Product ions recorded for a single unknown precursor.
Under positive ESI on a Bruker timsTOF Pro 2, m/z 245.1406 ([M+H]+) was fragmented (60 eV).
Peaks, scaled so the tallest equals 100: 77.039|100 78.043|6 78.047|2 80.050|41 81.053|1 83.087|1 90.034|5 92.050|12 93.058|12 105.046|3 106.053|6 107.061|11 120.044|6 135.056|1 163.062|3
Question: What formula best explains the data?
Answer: C13H16N4O
Question: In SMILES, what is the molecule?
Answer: O=c1n(CC2CCCC2)nnn1-c1ccccc1
